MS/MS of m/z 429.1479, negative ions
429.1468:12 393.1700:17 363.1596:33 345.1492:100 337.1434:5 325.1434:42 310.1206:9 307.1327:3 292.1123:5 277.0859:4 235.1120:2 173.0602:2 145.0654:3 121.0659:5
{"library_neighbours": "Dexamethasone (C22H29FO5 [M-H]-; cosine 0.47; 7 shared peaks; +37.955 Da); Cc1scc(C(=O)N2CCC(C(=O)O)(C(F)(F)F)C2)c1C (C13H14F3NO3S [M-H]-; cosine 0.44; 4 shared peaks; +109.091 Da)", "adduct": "[M+Cl]-", "neutral_mass": "394.1792", "formula": "C21H27FO6", "class": "Lipids and lipid-like molecules > Steroids and steroid derivatives > Hydroxysteroids", "name": "triamcinolone", "smiles": "CC12C=CC(=O)C=C1CCC1C3CC(O)C(O)(C(=O)CO)C3(C)CC(O)C12F", "instrument": "Orbitrap ID-X, MSn scans merged into one pseudo-MS2", "collision_energy": "merged NCE 20/30/40/60"}
